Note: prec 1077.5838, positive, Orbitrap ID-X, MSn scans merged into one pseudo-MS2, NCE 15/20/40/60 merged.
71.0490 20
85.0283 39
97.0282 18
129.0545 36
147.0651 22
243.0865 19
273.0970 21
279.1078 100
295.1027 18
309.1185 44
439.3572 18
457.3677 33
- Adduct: [M+H]+
- Which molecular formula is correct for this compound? C53H88O22
- What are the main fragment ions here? 457.3677 C30H49O3+, 309.1185 C12H21O9+, 279.1078 C11H19O8+, 129.0545 C6H9O3+, 85.0283 C4H5O2+
- NP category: Terpenoids; Triterpenoids
- Substructure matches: alcohol; glycoside
- Structure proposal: CC1OC(OC2C(OC3COC(OC4CCC5(C)C(CCC6(C)C5CCC57OCC8(CCC(C)(CO)CC85)C(O)CC67C)C4(C)C)C(OC4OC(CO)C(O)C(O)C4O)C3O)OC(CO)C(O)C2O)C(O)C(O)C1O
- Name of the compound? ardisicrenoside A
- Organism(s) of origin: Ardisia japonica, Ardisia crenata, Ardisia mamillata
